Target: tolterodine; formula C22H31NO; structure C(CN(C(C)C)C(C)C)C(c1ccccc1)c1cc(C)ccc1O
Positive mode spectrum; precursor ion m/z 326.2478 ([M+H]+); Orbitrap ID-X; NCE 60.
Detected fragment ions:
<peak_list>
<pt x="55.0176" y="0.05"/>
<pt x="60.0805" y="0.09" assignment="C3H10N+"/>
<pt x="72.0804" y="0.34" assignment="C4H10N+"/>
<pt x="91.0539" y="0.47" assignment="C7H7+"/>
<pt x="93.0695" y="0.12" assignment="C7H9+"/>
<pt x="105.0695" y="0.05" assignment="C8H9+"/>
<pt x="109.0646" y="0.03" assignment="C7H9O+"/>
<pt x="115.0539" y="0.10" assignment="C9H7+"/>
<pt x="117.0697" y="0.34" assignment="C9H9+"/>
<pt x="119.0853" y="0.51" assignment="C9H11+"/>
<pt x="121.0645" y="1.00" assignment="C8H9O+"/>
<pt x="129.0695" y="0.06" assignment="C10H9+"/>
<pt x="132.0569" y="0.04" assignment="C9H8O+"/>
<pt x="147.0803" y="0.72" assignment="C10H11O+"/>
<pt x="154.0776" y="0.05" assignment="C12H10+"/>
<pt x="169.1010" y="0.09" assignment="C13H13+"/>
<pt x="178.0782" y="0.04" assignment="C14H10+"/>
<pt x="179.0856" y="0.16" assignment="C14H11+"/>
<pt x="182.0727" y="0.28" assignment="C13H10O+"/>
<pt x="197.0960" y="0.66" assignment="C14H13O+"/>
</peak_list>
